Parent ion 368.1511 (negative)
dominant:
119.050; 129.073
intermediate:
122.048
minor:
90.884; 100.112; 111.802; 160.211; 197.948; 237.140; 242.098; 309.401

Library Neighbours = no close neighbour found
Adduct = [M-H]-
Neutral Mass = 369.1576
Formula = C21H23NO5
Groups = carboxylic acid; amide; methoxy; benzene ring
Smiles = COc1ccc(CNC(=O)C2(c3ccccc3)CCOCC2)cc1C(=O)O
Name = 2-methoxy-5-{[(4-phenyloxan-4-yl)formamido]methyl}benzoic acid
Instrument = Bruker timsTOF Pro 2
Collision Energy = 40 eV
Ccs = 193.6
